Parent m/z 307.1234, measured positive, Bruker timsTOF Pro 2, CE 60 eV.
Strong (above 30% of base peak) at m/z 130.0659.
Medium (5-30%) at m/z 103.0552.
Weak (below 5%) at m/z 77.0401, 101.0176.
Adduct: [M+H]+
Neutral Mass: 306.1150
Candidate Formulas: C14H18N4O2S (+3.5 ppm), C21H19Cl (-4.6 ppm), C11H16F2N4O4 (+7.1 ppm), C18H20ClFO (-8.3 ppm); 44 CHNOPSFCl formulas within 10 ppm
Formula: C14H18N4O2S
Smiles: Cc1nc(S(=O)(=O)NC2Cc3ccccc3C2N)cn1C
